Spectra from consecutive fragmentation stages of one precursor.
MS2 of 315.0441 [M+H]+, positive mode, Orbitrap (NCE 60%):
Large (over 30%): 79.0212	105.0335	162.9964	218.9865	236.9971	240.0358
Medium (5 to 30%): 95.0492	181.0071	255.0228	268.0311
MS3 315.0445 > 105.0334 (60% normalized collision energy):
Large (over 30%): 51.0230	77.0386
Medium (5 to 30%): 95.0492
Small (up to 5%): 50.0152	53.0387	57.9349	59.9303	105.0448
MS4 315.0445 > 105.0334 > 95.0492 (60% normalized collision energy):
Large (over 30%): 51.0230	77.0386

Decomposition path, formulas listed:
C15H11N2O4S+ -(C8H6N2O3S)-> C7H5O+
Question: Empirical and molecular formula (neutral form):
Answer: C15H10N2O4S
Question: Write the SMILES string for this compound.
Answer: c1(C(=O)O)cc2c(N)c(C(=O)c3ccccc3)sc2[nH]c1=O
